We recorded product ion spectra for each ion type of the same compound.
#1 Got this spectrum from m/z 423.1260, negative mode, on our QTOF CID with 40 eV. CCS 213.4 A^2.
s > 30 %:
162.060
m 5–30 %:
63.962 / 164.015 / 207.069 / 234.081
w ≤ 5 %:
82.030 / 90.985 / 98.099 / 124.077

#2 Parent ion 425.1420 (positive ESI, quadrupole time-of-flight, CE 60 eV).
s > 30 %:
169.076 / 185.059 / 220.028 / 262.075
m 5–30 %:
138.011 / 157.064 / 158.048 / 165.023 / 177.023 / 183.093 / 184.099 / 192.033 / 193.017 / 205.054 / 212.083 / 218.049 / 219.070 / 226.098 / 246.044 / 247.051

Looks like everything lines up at 424.1333 from 423.1260 as [M-H]-; 424.1347 from 425.1420 as [M+H]+ neutral.
Q: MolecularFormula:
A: C19H25ClN4O3S
Q: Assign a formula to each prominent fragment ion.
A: from the [M-H]- precursor, 234.081 C12H13ClN3-; 207.069 C11H12ClN2-; 162.060 C6H12NO2S-; 90.985 C2H3O2S-; 63.962 O2S-
Q: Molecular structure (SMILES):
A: CC1CN(C(=O)Nc2cnn(-c3ccc(Cl)cc3)c2C(C)C)CCS(=O)(=O)C1
